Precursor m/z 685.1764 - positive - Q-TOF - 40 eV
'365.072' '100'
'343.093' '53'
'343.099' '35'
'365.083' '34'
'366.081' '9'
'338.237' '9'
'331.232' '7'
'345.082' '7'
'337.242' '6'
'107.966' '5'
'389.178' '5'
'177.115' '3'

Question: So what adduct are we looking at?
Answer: [2M+H]+
Question: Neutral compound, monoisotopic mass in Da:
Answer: 342.0861
Question: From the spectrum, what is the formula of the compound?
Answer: C18H18N2OS2
Question: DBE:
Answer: 11
Question: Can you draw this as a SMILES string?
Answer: CC1CCC(C)N1C(=O)c1ccc(-c2nc3ccccc3s2)s1
